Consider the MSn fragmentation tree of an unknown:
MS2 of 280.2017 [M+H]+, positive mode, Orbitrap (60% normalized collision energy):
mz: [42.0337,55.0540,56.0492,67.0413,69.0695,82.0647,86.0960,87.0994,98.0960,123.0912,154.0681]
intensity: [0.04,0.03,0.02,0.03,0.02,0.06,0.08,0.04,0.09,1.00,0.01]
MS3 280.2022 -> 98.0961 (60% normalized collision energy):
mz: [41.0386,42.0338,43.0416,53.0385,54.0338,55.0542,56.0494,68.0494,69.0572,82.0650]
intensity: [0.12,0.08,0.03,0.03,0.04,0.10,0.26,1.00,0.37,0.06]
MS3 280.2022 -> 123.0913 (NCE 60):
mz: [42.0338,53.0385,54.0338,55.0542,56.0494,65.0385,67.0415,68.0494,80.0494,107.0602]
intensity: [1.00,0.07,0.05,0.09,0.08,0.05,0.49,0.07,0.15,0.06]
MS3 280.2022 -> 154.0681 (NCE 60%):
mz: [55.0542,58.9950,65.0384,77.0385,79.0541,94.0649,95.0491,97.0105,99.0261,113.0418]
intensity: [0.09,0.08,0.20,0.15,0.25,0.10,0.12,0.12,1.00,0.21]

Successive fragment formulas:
C15H26N3O2+ -(C9H14N2O2)-> C6H12N+
C15H26N3O2+ -(C8H15NO2)-> C7H11N2+
Question: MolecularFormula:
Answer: C15H25N3O2
Question: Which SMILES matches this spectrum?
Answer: CCC1CN(C(=O)CC(C)c2c(C)n[nH]c2C)CC1O
